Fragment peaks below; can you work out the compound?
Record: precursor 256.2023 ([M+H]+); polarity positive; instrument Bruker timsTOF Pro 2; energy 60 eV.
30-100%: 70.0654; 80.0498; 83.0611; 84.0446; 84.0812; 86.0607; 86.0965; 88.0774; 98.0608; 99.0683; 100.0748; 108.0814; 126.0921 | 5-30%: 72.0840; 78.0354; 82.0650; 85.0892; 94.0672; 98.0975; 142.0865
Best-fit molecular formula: C13H25N3O2
Which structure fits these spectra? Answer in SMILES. C=CCNC(=O)C(C)N1CCOC(CN(C)C)C1
